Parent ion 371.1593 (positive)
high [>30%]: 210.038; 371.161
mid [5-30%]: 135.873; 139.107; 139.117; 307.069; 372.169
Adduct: [M+Na]+
Neutral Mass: 348.1699
Formula: C19H20N6O
Rdbe: 13
Smiles: CCC1c2ccccc2CCN1C(=O)Nc1cnn(-c2ncccn2)c1
Instrument: Bruker timsTOF Pro 2
Collision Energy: 20/40/60 eV combined
Ccs: 205.8
